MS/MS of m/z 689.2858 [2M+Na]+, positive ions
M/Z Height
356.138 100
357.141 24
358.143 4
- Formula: C20H19N3O2
- Precursor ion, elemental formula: C40H38N6NaO4+
- Identify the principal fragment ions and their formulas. 356.138 C20H19N3NaO2+
- Instrument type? Bruker timsTOF Pro 2
- Collision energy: 40 eV
- Collision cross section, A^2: 250.4
